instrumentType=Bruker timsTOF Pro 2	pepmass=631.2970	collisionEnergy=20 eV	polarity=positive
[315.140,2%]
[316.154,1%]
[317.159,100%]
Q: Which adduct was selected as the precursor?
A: [2M+Na]+
Q: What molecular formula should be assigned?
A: C15H20N4O3
